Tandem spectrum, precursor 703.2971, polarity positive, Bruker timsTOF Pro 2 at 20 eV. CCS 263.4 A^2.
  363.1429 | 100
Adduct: [2M+Na]+
Neutral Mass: 340.1535
Formula: C18H20N4O3
Fragments: 363.1429 C18H20N4NaO3+
